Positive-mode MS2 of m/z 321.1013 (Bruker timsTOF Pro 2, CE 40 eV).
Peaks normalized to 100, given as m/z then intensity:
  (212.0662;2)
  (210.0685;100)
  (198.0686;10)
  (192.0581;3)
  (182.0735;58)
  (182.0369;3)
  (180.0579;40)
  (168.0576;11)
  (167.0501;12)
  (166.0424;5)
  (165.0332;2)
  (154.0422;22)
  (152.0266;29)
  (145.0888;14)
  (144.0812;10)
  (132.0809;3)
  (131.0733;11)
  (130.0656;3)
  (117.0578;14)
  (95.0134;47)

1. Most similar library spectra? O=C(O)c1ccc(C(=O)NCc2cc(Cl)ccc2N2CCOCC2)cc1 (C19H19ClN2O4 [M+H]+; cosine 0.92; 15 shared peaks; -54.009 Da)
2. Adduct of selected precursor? [M+H]+
3. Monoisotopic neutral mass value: 320.0928
4. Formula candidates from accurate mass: C14H13F5N2O (-2.4 ppm), C16H17ClN2O3 (+3.9 ppm), C10H12N10OS (+7.5 ppm); 71 CHNOPSFCl formulas within 10 ppm
5. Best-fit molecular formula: C16H17ClN2O3
6. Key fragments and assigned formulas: 210.0685 C11H13ClNO+, 182.0735 C10H13ClN+, 180.0579 C10H11ClN+, 152.0266 C8H7ClN+, 95.0134 C5H3O2+
7. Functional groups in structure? amide; aniline nitrogen; benzene ring; morpholine; furan; aryl chloride
8. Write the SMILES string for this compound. O=C(NCc1cc(Cl)ccc1N1CCOCC1)c1ccco1
